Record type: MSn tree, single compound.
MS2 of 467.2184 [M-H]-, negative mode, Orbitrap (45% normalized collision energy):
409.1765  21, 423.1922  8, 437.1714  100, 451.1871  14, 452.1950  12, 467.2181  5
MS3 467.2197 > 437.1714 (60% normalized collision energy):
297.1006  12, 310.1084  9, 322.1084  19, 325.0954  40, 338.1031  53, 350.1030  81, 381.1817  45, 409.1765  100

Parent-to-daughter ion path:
C27H27N6O2- -(C2H6)-> C25H21N6O2-
1. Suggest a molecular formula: C27H28N6O2
2. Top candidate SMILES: COc1ccc(-c2nc3ccc(-c4nc5ccc(N6CCN(C)CC6)cc5[nH]4)cc3[nH]2)cc1OC
